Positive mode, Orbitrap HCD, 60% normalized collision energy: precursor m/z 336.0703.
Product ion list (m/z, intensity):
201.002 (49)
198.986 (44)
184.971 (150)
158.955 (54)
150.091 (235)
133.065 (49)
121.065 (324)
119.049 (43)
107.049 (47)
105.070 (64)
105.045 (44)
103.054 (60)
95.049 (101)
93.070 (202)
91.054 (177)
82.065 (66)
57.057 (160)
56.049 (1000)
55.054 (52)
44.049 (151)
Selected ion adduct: [M+H]+. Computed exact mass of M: 335.0633. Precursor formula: C15H19BrN3O+. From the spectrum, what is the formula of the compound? C15H18BrN3O. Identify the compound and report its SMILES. C1(Cn2cc(Br)cn2)CN(CCOc2ccccc2)C1.
